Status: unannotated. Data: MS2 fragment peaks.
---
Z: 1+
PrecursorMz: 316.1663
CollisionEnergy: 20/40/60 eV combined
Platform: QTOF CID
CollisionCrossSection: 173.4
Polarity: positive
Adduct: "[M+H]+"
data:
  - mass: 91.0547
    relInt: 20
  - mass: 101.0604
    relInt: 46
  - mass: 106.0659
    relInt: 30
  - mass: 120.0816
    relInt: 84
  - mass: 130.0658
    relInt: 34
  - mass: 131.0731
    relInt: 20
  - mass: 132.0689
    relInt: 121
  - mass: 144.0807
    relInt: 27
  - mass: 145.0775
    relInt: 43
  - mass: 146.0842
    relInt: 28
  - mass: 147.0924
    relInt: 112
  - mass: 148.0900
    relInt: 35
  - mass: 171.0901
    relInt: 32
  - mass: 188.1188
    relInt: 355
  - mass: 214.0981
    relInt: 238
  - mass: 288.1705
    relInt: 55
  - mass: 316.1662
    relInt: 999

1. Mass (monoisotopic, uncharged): 315.1583
2. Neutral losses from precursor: CO (carbon monoxide) to 288.1705
3. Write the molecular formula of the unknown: C17H21N3O3
4. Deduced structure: Cc1cc(NC(=O)C2OCCOC2C)n(-c2ccccc2C)n1
